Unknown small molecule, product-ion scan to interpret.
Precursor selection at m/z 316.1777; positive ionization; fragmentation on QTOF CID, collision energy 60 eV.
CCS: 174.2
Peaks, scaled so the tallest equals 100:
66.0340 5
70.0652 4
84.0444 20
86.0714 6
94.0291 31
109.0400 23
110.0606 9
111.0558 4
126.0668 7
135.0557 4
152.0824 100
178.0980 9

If [M+H]+ is correct, the neutral compound is 316.1777 - 1.0073 = 315.1704 Da.
formula_candidates=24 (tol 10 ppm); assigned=C16H21N5O2; error=+2.9 ppm; rdbe=9
Here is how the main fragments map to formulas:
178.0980 C9H12N3O+, loss of C7H10N2O
152.0824 C7H10N3O+, loss of C9H12N2O
135.0557 C7H7N2O+, loss of C9H15N3O
111.0558 C5H7N2O+, loss of C11H15N3O
109.0400 C5H5N2O+, loss of C11H17N3O
94.0291 C5H4NO+, loss of C11H18N4O
84.0444 C4H6NO+, loss of C12H16N4O
70.0652 C4H8N+, loss of C12H14N4O2
66.0340 C4H4N+, loss of C12H18N4O2
The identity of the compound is CCOc1cc(C)nc(N2CCN(C(=O)c3ccc[nH]3)CC2)n1, formula C16H21N5O2.
